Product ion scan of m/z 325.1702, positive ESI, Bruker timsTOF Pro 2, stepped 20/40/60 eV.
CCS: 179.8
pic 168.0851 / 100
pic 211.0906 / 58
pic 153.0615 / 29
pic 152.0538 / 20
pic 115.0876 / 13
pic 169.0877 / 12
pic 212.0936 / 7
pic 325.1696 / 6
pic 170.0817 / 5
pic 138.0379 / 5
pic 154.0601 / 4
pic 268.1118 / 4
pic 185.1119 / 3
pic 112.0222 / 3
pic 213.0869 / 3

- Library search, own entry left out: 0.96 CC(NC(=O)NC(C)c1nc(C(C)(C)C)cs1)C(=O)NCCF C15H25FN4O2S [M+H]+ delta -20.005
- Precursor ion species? [M+H]+
- Based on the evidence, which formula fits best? C15H24N4O2S
- 2D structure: CC(NC(=O)NCC(=O)NC1CC1)c1nc(C(C)(C)C)cs1
